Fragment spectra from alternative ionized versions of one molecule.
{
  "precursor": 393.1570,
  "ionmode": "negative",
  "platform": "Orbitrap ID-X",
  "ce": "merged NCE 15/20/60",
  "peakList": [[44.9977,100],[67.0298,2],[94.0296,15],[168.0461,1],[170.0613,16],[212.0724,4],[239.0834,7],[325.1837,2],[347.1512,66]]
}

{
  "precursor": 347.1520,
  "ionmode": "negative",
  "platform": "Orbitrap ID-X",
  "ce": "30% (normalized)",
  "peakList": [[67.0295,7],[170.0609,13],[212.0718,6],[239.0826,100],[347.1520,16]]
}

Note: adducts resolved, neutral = 348.1588 from 393.1570 as [M+HCOO]-, 348.1593 from 347.1520 as [M-H]-.
1. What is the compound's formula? C20H20N4O2
2. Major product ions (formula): from the [M+HCOO]- precursor, 347.1512 C20H19N4O2-; 239.0834 C14H11N2O2-; 212.0724 C13H10NO2-; 170.0613 C11H8NO-; 94.0296 C5H4NO-
3. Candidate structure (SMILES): O=C(NC1CC(Cn2cccn2)C1)c1ccc(Oc2cccnc2)cc1
